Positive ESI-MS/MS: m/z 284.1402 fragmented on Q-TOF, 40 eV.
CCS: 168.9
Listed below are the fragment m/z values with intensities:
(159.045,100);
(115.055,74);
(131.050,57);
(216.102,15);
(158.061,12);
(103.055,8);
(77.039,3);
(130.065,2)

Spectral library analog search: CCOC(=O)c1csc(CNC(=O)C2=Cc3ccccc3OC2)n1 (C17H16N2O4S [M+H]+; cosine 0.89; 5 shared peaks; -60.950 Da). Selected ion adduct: [M+H]+. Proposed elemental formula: C16H17N3O2. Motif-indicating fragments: 77.039 = phenyl. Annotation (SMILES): CC(Cn1cccn1)NC(=O)C1=Cc2ccccc2OC1.
